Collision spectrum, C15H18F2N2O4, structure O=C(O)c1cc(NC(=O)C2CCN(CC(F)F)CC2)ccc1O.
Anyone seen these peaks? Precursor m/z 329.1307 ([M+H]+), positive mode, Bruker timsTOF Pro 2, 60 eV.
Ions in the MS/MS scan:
LESS ABUNDANT (5-30%): 82.066, 176.088, 91.055, 106.066
ABUNDANT (above 30% of base peak): 148.094, 120.062, 92.031, 158.078, 107.073, 108.081, 138.072, 94.047, 118.066, 93.058, 146.078, 134.024
